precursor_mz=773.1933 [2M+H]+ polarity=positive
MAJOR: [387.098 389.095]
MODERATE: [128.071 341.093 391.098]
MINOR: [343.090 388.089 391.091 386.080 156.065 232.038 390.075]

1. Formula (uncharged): C16H20Cl2N4O3
2. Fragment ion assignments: 387.098 C16H21Cl2N4O3+, 341.093 C15H19Cl2N4O+, 128.071 C6H10NO2+
3. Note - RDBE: 8
4. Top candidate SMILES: O=C(O)C1CCCN1CC(=O)N1CCN(c2ncc(Cl)cc2Cl)CC1
5. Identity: 1-{2-[4-(3,5-dichloropyridin-2-yl)piperazin-1-yl]-2-oxoethyl}pyrrolidine-2-carboxylic acid
6. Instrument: Bruker timsTOF Pro 2
7. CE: 40 eV
8. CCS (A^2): 256.0
